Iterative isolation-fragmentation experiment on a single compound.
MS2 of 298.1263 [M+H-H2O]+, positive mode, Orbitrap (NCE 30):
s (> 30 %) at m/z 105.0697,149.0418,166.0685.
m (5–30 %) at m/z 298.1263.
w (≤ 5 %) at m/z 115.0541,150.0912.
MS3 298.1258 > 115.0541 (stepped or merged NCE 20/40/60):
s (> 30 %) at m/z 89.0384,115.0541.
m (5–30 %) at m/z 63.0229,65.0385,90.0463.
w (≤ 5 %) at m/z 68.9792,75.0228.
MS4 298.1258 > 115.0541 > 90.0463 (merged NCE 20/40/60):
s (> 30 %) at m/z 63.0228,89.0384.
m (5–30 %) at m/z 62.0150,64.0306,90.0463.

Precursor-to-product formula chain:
C18H20NOS+ -(C9H13NOS)-> C9H7+ -(C2H)-> C7H6+
Neutral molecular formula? C18H21NO2S. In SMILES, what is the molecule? Cc1cccc(CC(=O)NCC2(O)CCCc3sccc32)c1.
